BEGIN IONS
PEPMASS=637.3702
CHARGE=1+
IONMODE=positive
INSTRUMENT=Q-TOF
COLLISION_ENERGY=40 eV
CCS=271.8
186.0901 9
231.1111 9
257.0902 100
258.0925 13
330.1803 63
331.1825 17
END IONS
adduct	[2M+Na]+
formula	C16H25N3O3
smiles	N(c1ccccc1OCC)C(C)C(=O)NC(=O)NC(C)(C)C
